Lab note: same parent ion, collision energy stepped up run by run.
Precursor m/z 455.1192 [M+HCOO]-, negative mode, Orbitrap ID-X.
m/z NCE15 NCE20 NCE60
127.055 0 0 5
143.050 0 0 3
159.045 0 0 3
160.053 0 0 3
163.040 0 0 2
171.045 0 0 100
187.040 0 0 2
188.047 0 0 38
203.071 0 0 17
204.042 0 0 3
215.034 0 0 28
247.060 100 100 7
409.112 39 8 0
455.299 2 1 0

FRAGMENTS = 215.034 C12H7O4-; 203.071 C12H11O3-; 188.047 C11H8O3-; 171.045 C11H7O2-
FORMULA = C19H22O10
NP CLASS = Polyketides > Cyclic polyketides
NAME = Aloenin
SMILES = COc1cc(-c2c(C)cc(O)cc2OC2OC(CO)C(O)C(O)C2O)oc(=O)c1
REPORTED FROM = Aloe arborescens, Aloe vera, Aloe nyeriensis, Aloe kedongensis and others
